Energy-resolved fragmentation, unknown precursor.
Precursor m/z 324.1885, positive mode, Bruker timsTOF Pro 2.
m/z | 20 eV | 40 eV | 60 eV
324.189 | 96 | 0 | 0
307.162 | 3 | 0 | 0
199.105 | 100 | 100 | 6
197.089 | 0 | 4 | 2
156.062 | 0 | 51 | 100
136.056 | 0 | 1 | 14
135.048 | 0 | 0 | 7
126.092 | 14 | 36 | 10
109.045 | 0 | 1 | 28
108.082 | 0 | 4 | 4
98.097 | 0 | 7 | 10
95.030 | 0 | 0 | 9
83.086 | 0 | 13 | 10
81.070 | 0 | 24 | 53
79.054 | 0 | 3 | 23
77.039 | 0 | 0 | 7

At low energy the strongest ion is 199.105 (C10H13F2N2+), but at high energy 156.062 (C8H8F2N+) outgrows it.
- Adduct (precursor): [M+H]+
- Which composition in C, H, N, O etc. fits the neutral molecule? C17H23F2N3O
- Propose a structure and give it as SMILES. NC1CCCC(C(=O)N2CCN(c3cc(F)ccc3F)CC2)C1
